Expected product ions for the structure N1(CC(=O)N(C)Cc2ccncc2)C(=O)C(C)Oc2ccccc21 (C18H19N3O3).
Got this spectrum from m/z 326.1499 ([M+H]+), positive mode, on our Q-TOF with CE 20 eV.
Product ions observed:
122.084 8
123.092 43
148.076 21
176.071 91
204.066 70
326.150 100
